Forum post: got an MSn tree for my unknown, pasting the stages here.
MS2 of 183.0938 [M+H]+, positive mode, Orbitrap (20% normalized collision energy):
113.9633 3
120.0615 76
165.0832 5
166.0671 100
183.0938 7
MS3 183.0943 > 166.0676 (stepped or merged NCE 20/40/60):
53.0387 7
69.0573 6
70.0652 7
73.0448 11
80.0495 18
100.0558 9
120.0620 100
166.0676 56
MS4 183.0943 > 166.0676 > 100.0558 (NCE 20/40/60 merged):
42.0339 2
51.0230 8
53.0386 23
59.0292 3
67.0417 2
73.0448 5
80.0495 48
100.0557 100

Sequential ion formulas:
C6H13F2N2O2+ -(H3N)-> C6H10F2NO2+ -(CH3FO2)-> C5H7FN+
formula: C6H12F2N2O2
class: Amino acids, peptides, and analogues
smiles: OC(=O)C(N)(CCCN)C(F)F
name: Eflornithine
